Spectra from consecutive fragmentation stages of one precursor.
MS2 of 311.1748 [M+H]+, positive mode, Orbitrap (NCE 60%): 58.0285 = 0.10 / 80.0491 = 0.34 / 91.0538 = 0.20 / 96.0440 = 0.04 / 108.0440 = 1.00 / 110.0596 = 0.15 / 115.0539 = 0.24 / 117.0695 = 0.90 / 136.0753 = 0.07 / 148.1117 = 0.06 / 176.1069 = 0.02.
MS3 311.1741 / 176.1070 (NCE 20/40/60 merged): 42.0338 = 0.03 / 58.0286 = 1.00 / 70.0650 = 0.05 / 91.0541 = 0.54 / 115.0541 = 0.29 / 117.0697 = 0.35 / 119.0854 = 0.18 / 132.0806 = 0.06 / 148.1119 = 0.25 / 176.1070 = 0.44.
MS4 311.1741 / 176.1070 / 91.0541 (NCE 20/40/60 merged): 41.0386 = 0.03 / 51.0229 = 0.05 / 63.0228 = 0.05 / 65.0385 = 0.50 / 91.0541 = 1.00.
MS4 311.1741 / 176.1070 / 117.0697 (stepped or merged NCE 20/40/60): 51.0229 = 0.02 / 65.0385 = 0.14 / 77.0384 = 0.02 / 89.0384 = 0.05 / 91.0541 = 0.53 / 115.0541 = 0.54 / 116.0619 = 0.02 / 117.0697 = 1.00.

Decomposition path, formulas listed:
C19H23N2O2+, minus C8H9NO gives C11H14NO+, minus C4H7NO gives C7H7+
C19H23N2O2+, minus C8H9NO gives C11H14NO+, minus C2H5NO gives C9H9+
Q: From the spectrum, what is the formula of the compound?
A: C19H22N2O2
Q: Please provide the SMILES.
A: CCOc1ncccc1CN(C)C(=O)C1(c2ccccc2)CC1
Q: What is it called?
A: N-[(2-ETHOXYPYRIDIN-3-YL)METHYL]-N-METHYL-1-PHENYLCYCLOPROPANE-1-CARBOXAMIDE
